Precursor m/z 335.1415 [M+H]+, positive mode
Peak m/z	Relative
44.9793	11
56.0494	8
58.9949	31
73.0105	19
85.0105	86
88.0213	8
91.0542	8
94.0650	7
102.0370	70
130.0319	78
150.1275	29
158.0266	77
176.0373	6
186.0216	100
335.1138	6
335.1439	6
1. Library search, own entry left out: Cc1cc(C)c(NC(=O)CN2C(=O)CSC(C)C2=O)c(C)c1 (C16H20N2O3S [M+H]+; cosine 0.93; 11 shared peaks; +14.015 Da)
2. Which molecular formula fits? C17H22N2O3S
3. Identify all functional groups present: amide, imide, thioether, benzene ring
4. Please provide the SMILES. CCCCc1ccc(NC(=O)CN2C(=O)CSC(C)C2=O)cc1
5. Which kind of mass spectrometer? Orbitrap ID-X, MSn scans merged into one pseudo-MS2
6. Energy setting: stepped or merged NCE 15/20/40/60
